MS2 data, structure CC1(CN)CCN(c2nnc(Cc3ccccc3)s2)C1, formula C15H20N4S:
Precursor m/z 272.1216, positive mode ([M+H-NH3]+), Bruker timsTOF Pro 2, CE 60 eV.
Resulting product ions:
High [above 30% of base peak]	91.054 [C7H7+]
Mid [5-30%]	79.054 [C6H7+] 117.058 77.038 [C6H5+] 65.039 [C5H5+]
Low [below 5%]	89.039 [C7H5+] 71.990 80.050 [C5H6N+] 82.065 [C5H8N+] 78.033 [C5H4N+] 103.054 81.069 [C6H9+]
